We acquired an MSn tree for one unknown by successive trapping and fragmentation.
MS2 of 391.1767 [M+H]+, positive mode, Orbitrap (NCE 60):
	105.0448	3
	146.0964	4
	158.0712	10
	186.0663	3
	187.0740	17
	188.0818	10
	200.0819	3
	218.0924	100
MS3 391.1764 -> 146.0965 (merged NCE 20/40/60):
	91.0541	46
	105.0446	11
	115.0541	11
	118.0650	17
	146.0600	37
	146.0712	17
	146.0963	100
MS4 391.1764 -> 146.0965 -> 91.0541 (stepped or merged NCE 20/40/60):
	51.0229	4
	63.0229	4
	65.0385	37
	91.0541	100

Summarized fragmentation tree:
C22H23N4O3+ -(C12H11N3O3)-> C10H12N+ -(C3H5N)-> C7H7+
{"formula": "C22H22N4O3", "smiles": "COCc1cc(=O)n(CC(=O)Nc2ccc3c(c2)CCC3)c(-c2ccncc2)n1"}
